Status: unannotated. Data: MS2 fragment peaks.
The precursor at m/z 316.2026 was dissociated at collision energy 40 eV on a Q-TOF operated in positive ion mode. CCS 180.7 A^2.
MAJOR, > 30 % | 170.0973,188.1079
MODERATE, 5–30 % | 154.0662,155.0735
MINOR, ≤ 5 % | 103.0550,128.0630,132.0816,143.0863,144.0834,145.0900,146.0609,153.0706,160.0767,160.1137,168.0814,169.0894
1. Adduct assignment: [M+H]+
2. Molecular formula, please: C18H25N3O2
3. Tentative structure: C1C(NC(=O)c2cc(C)ccc2N2CCCC2)CCC(=O)N1C
